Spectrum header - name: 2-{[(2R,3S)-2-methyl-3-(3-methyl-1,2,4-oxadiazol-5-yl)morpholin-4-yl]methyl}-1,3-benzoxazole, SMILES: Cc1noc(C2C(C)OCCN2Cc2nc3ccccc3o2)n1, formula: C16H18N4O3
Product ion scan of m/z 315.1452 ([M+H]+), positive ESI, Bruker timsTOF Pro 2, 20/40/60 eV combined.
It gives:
(84.0445 14) (C4H6NO+), (98.0602 23) (C5H8NO+), (99.0679 38), (112.0760 100) (C6H10NO+), (132.0449 6) (C8H6NO+), (134.0606 23) (C8H8NO+), (196.1089 2) (C9H14N3O2+), (231.1137 85) (C13H15N2O2+)
Ion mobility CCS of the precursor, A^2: 168.6
